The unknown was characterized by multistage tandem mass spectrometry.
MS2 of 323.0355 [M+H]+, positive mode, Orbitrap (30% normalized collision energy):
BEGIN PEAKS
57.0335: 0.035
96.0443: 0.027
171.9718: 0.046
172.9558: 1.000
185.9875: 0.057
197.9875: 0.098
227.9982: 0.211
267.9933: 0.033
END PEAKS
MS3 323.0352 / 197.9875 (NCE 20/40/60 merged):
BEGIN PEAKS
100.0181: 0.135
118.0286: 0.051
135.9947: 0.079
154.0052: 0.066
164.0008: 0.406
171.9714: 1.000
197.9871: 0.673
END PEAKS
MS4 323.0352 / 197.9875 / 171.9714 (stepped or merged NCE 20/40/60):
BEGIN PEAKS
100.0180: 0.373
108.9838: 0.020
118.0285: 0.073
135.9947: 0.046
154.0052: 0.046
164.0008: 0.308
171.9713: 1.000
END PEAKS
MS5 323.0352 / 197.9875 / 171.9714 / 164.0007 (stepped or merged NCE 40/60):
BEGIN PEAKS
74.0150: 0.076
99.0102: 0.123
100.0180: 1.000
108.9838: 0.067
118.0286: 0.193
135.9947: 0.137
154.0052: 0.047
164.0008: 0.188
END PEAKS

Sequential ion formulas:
C15H13Cl2N2O2+, minus C6H7NO2 gives C9H6Cl2N+, minus C2H2 gives C7H4Cl2N+
{"formula": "C15H12Cl2N2O2", "smiles": "c1cnccc1OC1CN(C(=O)c2ccc(Cl)cc2Cl)C1"}
